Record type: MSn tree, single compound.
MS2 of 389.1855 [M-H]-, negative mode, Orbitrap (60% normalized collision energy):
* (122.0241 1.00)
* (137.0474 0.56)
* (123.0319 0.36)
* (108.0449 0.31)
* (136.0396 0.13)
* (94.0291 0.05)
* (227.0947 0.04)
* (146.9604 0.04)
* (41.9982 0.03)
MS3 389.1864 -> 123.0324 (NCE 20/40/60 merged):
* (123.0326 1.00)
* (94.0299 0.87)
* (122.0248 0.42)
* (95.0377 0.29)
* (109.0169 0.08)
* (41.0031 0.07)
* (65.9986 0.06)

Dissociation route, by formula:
C24H25N2O3- -(C18H20NO)-> C6H5NO2-
formula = C24H26N2O3
smiles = Cc1ccc(COc2cn(CC(=O)NCCc3ccccc3)c(C)cc2=O)cc1
